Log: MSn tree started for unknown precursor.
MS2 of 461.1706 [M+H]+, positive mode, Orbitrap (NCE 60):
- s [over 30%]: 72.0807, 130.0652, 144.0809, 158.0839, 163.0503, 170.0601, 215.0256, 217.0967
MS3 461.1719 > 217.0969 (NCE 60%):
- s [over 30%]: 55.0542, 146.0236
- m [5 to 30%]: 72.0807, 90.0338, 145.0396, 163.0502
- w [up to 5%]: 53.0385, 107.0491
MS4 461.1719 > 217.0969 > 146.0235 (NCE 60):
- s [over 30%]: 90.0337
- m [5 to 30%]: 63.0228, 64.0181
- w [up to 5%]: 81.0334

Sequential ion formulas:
C26H25N2O6+ -(C14H12O4)-> C12H13N2O2+
- From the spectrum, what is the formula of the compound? C26H24N2O6
- Compound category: Carboxylic acids and derivatives
- Structure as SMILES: O=C(COc1ccc2c3c(c(=O)oc2c1)CCCC3)NC(Cc1c[nH]c2ccccc12)C(=O)O
